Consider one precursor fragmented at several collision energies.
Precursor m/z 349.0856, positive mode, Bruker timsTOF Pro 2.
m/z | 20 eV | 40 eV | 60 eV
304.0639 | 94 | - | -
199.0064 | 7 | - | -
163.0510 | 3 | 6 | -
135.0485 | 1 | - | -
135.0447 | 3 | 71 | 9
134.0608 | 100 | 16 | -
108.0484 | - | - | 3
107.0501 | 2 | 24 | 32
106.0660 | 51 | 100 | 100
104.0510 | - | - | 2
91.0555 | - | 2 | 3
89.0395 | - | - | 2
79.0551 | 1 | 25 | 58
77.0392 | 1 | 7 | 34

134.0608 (C8H8NO+) dominates at low energy and 106.0660 (C7H8N+) at high energy.
- Which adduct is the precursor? [M+H]+
- Top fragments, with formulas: 304.0639 C15H14NO4S+, 135.0447 C8H7O2+, 134.0608 C8H8NO+, 107.0501 C7H7O+, 106.0660 C7H8N+, 79.0551 C6H7+, 77.0392 C6H5+
- From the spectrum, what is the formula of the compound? C16H16N2O5S
- Translate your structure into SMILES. C(=O)(O)c1ccc(S(=O)(=O)NC(C(N)=O)c2ccccc2)c(C)c1
